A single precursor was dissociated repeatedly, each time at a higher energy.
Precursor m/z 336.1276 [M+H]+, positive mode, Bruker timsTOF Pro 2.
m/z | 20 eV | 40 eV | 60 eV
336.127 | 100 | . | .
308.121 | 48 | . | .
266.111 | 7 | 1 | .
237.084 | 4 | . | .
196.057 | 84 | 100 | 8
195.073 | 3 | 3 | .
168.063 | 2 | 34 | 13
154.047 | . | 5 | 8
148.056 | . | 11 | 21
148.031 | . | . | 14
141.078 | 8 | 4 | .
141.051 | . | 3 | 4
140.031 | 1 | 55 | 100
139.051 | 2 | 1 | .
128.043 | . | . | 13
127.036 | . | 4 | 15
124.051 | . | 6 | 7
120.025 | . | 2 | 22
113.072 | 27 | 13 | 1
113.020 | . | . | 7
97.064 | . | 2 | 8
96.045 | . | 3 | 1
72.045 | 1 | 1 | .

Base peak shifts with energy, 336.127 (C15H16F2N5O2+) first, then 140.031 (C7H4F2N+) at the top of the ramp.
Main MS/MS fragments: 196.057 C10H8F2NO+; 168.063 C9H8F2N+; 148.056 C9H7FN+; 140.031 C7H4F2N+; 127.036 C7H5F2+; 120.025 C7H3FN+; 113.072 C5H9N2O+. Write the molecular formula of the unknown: C15H15F2N5O2. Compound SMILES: Cn1nncc1CC(=O)NC1CC(=O)N(c2c(F)cccc2F)C1.
